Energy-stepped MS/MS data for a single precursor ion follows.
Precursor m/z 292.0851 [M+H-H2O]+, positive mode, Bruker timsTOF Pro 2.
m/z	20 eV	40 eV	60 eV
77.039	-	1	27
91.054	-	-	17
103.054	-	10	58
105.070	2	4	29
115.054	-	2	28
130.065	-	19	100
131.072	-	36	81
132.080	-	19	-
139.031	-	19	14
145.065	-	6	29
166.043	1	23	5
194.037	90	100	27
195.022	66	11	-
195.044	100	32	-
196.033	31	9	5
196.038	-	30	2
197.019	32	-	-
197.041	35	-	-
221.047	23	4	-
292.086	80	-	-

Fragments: 195.022 C10H8ClO2+; 194.037 C10H9ClNO+; 166.043 C9H9ClN+; 145.065 C10H9O+; 139.031 C8H8Cl+; 132.080 C9H10N+; 131.072 C9H9N+; 130.065 C9H8N+
Formula: C14H16ClN3O3
Name: 2-(4-chloro-3,5-dimethylphenoxy)-N-(4-ethyl-1,2,5-oxadiazol-3-yl)acetamide
Smiles: CCc1nonc1NC(=O)COc1cc(C)c(Cl)c(C)c1
